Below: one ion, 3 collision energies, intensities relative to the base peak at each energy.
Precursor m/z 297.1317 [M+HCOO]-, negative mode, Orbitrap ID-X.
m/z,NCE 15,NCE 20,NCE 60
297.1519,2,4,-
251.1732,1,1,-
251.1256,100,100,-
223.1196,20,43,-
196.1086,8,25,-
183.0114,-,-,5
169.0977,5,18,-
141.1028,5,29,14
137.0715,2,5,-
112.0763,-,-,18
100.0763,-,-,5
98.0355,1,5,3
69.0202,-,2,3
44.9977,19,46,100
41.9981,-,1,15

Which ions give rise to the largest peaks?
251.1256 C10H15N6O2-; 223.1196 C10H15N4O2-; 169.0977 C8H13N2O2-; 141.1028 C7H13N2O-; 112.0763 C6H10NO-; 41.9981 CNO-
What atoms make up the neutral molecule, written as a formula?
C10H16N6O2
Inferred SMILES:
CC(C)C1C(=O)NCCN1C(=O)Cn1cnnn1
